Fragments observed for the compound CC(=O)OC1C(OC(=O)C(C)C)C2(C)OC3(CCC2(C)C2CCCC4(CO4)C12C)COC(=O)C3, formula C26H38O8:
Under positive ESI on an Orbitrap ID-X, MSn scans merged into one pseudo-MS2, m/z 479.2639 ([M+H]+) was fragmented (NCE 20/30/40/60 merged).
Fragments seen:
            m/z intensidade (%)
-------------------------------
       199.0975               8
       215.1433              18
       245.1173              12
       263.1273               9
       313.1801              38
       331.1906             100
       349.2006               8
       479.2627              11
